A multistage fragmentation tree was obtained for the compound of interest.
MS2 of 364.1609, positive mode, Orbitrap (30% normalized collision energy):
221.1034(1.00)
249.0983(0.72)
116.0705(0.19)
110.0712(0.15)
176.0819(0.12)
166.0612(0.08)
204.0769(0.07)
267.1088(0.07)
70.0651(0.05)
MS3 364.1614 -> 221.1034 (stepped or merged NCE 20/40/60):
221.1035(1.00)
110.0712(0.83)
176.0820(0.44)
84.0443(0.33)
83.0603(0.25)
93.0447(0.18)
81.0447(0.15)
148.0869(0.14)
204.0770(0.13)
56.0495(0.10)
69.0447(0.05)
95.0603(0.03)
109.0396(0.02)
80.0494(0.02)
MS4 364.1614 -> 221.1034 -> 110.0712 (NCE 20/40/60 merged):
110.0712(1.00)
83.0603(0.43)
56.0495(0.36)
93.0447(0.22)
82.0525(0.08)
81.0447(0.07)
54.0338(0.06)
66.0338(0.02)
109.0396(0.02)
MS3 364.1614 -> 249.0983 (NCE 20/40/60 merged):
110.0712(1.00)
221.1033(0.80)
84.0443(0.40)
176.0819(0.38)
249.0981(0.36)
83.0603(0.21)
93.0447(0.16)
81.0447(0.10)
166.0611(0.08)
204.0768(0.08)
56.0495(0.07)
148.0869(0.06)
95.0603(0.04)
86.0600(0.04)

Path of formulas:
C16H22N5O5+ -(C6H9NO3)-> C10H13N4O2+ -(C5H5NO2)-> C5H8N3+
C16H22N5O5+ -(C5H9NO2)-> C11H13N4O3+
1. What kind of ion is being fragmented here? [M+H]+
2. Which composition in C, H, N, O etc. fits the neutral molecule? C16H21N5O5
3. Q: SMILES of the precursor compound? O=C1CCC(C(=O)NC(Cc2cnc[nH]2)C(=O)N2CCCC2C(=O)O)N1
4. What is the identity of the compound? Pglu-his-pro
